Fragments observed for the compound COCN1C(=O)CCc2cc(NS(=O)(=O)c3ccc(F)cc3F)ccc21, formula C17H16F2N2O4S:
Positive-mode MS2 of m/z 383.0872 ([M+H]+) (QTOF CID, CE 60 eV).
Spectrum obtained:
# + ≤ 5 %
106.0673; 119.0746; 133.0801; 147.0684 [C9H9NO+]; 157.0792; 161.0690 [C9H9N2O+]; 162.0733
# ++ 5–30 %
133.0760 [C8H9N2+]; 146.0611; 157.0755 [C10H9N2+]; 162.0795; 163.0867 [C9H11N2O+]; 205.0977
# +++ > 30 %
175.0874
